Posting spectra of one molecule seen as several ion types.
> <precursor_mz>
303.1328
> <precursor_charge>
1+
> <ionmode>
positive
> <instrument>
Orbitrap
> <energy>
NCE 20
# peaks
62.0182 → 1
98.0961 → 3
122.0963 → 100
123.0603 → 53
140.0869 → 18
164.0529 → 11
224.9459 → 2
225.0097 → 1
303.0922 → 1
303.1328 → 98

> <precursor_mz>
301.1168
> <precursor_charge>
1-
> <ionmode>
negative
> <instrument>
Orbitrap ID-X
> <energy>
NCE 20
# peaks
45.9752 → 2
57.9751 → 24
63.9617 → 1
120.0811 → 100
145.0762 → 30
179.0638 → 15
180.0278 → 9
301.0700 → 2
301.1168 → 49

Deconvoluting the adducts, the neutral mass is 302.1255 from 303.1328 as [M+H]+; 302.1241 from 301.1168 as [M-H]-.
1. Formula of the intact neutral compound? C17H19FN2S
2. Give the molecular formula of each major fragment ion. from the [M-H]- precursor, 180.0278 C9H7FNS-; 179.0638 C9H11N2S-; 120.0811 C8H10N-; 57.9751 CNS-
3. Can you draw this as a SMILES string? C(CNC(=S)Nc1cc(C)ccc1C)c1ccc(F)cc1
